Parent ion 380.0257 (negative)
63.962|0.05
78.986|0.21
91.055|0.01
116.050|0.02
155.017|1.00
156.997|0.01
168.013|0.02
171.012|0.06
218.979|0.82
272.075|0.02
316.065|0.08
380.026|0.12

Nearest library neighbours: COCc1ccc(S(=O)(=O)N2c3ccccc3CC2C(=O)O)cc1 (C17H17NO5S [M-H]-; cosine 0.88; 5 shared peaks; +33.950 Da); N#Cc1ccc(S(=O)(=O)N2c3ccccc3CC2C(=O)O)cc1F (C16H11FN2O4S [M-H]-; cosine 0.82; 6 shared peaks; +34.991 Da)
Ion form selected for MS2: [M-H]-
Formulas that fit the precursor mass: C16H15NO6S2 (-2.9 ppm), C14H9F2N5O4S (-3.6 ppm), C16H13Cl2F4NO (+5.1 ppm), C11H17Cl2N7S2 (-9.0 ppm), C20H12FNO2S2 (+9.5 ppm); 171 CHNOPSFCl formulas within 10 ppm
Neutral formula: C16H15NO6S2
In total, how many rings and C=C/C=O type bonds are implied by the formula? 10
Q: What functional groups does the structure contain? carboxylic acid; sulfone; aniline nitrogen; sulfonamide; benzene ring
Candidate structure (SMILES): CS(=O)(=O)c1ccccc1S(=O)(=O)N1c2ccccc2CC1C(=O)O
Identify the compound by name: 1-(2-methanesulfonylbenzenesulfonyl)-2,3-dihydro-1H-indole-2-carboxylic acid
MS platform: Bruker timsTOF Pro 2
Which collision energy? 20/40/60 eV combined
CCS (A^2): 256.6
